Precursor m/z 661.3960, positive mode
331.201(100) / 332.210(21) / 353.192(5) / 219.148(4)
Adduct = [2M+H]+
Neutral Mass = 330.1943
Formula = C19H26N2O3
Precursor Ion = C38H53N4O6+
Smiles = Cc1cc(C)c(N2CCC(NC(=O)C3(O)CCCC3)C2=O)c(C)c1
Name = 1-hydroxy-N-[2-oxo-1-(2,4,6-trimethylphenyl)pyrrolidin-3-yl]cyclopentane-1-carboxamide
Instrument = Bruker timsTOF Pro 2
Collision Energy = 20 eV
